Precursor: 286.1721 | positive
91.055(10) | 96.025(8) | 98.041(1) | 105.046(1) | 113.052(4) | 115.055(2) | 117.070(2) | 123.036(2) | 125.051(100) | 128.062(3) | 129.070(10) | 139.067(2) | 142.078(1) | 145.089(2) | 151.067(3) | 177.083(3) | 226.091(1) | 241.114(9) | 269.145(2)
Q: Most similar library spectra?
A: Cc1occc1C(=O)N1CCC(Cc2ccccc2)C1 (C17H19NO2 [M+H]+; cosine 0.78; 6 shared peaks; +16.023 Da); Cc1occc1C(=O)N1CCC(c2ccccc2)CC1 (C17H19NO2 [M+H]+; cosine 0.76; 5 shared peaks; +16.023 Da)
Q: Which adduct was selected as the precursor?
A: [M+H]+
Q: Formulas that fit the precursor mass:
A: C14H21F2N3O (-1.6 ppm), C17H20FN3 (+2.4 ppm), C16H25ClFN (-4.0 ppm), C9H19N9O2 (-4.7 ppm), C11H22F3N3O2 (-5.6 ppm); 12 CHNOPSFCl formulas within 10 ppm
Q: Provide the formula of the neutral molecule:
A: C17H20FN3
Q: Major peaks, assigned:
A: 241.114 C15H14FN2+; 129.070 C10H9+; 125.051 C6H6FN2+; 96.025 C5H3FN+; 91.055 C7H7+
Q: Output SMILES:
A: NCC1(c2ccccc2)CCN(c2ncccc2F)CC1
Q: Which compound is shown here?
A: 1-[1-(3-fluoropyridin-2-yl)-4-phenylpiperidin-4-yl]methanamine
Q: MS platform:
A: Bruker timsTOF Pro 2
Q: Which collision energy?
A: 40 eV
Q: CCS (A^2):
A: 164.0
